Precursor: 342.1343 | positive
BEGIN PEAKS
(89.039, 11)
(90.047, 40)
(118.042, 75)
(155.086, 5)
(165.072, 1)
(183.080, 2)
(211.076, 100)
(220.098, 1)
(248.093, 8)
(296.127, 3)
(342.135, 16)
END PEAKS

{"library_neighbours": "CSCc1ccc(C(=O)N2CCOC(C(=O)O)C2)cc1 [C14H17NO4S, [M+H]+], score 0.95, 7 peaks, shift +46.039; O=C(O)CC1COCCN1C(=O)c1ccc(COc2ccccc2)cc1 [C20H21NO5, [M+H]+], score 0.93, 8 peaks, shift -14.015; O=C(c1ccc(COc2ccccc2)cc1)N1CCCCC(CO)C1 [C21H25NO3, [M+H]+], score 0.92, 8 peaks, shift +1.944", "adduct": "[M+H]+", "candidate_formulas": "C19H19NO5 (+2.1 ppm), C13H21F2NO7 (-4.6 ppm), C12H19F4N5S (-7.9 ppm); 59 CHNOPSFCl formulas within 10 ppm", "formula": "C19H19NO5", "fragments": "211.076 C14H11O2+, 118.042 C8H6O+, 90.047 C7H6+", "smiles": "O=C(O)C1CN(C(=O)c2ccc(COc3ccccc3)cc2)CCO1", "name": "4-[4-(phenoxymethyl)benzoyl]morpholine-2-carboxylic acid", "instrument": "Bruker timsTOF Pro 2", "collision_energy": "stepped 20/40/60 eV", "ccs": "261.3"}
